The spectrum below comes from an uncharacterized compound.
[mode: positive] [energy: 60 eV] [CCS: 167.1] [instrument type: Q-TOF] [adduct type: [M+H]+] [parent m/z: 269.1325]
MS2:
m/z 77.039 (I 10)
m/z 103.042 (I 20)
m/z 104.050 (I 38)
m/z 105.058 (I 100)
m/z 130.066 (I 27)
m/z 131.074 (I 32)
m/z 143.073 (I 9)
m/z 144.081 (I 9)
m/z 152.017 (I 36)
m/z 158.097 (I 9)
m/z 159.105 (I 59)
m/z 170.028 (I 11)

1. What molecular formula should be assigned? C13H20N2O2S
2. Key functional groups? primary amine; aniline nitrogen; benzene ring; piperidine
3. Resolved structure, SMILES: c1(N2CCC(N)CC2)ccc(S(=O)(=O)CC)cc1
